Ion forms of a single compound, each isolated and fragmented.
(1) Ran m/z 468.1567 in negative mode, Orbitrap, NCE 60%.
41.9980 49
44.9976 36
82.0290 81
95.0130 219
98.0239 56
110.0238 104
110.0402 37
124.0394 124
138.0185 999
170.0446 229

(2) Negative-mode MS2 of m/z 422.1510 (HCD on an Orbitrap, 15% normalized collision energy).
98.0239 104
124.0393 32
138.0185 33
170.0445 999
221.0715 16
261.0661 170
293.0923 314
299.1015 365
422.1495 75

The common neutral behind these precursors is 423.1585 from 468.1567 as [M+HCOO]-, 423.1583 from 422.1510 as [M-H]-.
FORMULA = C23H22FN3O4
FRAGMENTS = from the [M+HCOO]- precursor, 170.0446 C7H8NO4-; 124.0394 C6H6NO2-; 110.0238 C5H4NO2-; 95.0130 C5H3O2-; 82.0290 C4H4NO-
CLASS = Peptidomimetics / Hybrid peptides
SMILES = COC(=O)C(Cc1c[nH]c2ccccc12)NC(=O)C1CC(=O)N(c2ccccc2F)C1
NAME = EiM08-09419
